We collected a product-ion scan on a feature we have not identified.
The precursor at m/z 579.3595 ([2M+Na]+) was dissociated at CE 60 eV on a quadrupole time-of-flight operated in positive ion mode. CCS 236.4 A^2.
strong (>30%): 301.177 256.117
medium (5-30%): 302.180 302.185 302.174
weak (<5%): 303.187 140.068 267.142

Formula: C13H22N6O. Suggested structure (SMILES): Cc1nnc(N2CCCC(NC(=O)N(C)C)C2)nc1C.
